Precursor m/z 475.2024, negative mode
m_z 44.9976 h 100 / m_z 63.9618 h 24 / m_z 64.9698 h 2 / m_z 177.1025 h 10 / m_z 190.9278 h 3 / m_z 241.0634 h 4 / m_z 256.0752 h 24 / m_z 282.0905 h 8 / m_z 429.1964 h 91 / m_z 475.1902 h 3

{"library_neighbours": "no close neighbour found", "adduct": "[M+HCOO]-", "formula": "C22H30N4O3S", "fragments": "429.1964 C22H29N4O3S-, 282.0905 C12H16N3O3S-, 256.0752 C10H14N3O3S-, 177.1025 C10H13N2O-, 63.9618 O2S-", "smiles": "CCN1CCCn2cc(S(=O)(=O)NC3CCN(Cc4ccccc4)CC3)cc2C1=O", "name": "N-(1-BENZYLPIPERIDIN-4-YL)-2-ETHYL-1-OXO-1H,2H,3H,4H,5H-PYRROLO[1,2-A][1,4]DIAZEPINE-8-SULFONAMIDE", "instrument": "Orbitrap ID-X", "collision_energy": "merged NCE 15/20/60"}
